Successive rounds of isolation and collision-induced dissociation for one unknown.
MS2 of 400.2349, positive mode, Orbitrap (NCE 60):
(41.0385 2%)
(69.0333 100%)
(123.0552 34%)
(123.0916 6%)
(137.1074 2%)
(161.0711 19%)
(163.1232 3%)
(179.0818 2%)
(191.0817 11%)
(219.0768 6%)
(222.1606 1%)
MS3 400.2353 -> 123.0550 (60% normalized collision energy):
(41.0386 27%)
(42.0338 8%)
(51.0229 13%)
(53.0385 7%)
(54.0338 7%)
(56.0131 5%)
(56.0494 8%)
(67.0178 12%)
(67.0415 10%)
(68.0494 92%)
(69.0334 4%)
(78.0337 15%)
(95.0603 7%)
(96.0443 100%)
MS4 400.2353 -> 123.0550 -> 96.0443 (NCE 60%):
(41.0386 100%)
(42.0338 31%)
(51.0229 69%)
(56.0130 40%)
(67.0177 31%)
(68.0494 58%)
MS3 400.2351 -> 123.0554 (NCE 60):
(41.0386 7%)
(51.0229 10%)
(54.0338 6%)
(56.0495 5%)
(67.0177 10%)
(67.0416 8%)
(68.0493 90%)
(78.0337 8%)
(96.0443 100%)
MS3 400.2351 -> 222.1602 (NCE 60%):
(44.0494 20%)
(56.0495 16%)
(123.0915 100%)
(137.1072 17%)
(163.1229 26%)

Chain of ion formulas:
C21H30N5O3+ -(C15H23N3O2)-> C6H7N2O+ -(CHN)-> C5H6NO+
C21H30N5O3+ -(C9H10N2O2)-> C12H20N3O+
Q: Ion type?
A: [M+H]+
Q: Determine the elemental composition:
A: C21H29N5O3
Q: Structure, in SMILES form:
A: Cc1nn(C)c(C)c1CCCN(C)C(=O)COc1ccc(NC(=O)C2CC2)cn1
Q: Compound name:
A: N-[6-({METHYL[3-(1,3,5-TRIMETHYL-1H-PYRAZOL-4-YL)PROPYL]CARBAMOYL}METHOXY)PYRIDIN-3-YL]CYCLOPROPANECARBOXAMIDE
